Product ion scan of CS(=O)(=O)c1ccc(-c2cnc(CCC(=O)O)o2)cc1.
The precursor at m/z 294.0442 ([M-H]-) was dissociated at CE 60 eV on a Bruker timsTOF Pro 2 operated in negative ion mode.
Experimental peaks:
mz	rel. int.
143.038	999
101.027	461
139.993	140
78.986	106
65.999	79
76.032	68
114.034	36
102.035	35
155.017	34
170.061	28
118.029	20
